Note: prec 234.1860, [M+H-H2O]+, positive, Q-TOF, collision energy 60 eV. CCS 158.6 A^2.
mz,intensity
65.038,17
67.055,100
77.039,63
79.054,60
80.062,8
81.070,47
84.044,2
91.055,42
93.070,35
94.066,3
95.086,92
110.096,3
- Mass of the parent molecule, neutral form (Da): 251.1885
- Formulas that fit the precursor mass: C12H26FNO3 (-1.5 ppm), C15H25NO2 (+3.0 ppm), C10H26ClN5 (+6.4 ppm), C8H22FN7O (+9.2 ppm); 5 CHNOPSFCl formulas within 10 ppm
- So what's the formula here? C15H25NO2
- Peak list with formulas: 95.086 C7H11+, 93.070 C7H9+, 91.055 C7H7+, 81.070 C6H9+, 79.054 C6H7+, 77.039 C6H5+, 67.055 C5H7+, 65.038 C5H5+
- Groups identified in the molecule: amide, alcohol
- Report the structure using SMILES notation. O=C(CC1=CCCCC1)NCC1CCCC(O)C1
